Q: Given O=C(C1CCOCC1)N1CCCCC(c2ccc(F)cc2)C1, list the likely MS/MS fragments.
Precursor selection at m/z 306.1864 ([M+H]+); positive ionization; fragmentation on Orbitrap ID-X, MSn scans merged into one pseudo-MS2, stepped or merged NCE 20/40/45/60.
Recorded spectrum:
67.0540,12 <C5H7+> / 83.0290,15 / 85.0646,16 <C5H9O+> / 109.0446,35 <C7H6F+> / 135.0603,9 <C9H8F+> / 194.1339,35 <C12H17FN+> / 288.1759,10 <C18H23FNO+> / 306.1865,100 <C18H25FNO2+>
